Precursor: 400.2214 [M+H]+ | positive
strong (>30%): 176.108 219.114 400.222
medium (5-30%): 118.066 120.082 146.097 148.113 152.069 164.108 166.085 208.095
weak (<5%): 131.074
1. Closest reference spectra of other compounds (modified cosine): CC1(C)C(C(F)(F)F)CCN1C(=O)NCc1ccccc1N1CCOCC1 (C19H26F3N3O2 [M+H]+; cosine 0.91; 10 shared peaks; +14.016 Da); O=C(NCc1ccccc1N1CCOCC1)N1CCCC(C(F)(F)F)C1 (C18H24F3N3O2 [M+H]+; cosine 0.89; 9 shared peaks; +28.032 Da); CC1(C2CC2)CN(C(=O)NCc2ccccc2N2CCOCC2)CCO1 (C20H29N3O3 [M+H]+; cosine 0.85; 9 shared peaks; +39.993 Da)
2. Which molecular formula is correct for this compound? C20H28F3N3O2
3. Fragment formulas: 219.114 C12H15N2O2+, 208.095 C9H13F3NO+, 152.069 C6H9F3N+
4. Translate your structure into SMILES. N1(C(=O)NCc2ccccc2N2CCOCC2)CCC(C(F)(F)F)C(C)(C)C1
5. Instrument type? Bruker timsTOF Pro 2
6. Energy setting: 20/40/60 eV combined
7. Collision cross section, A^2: 190.8
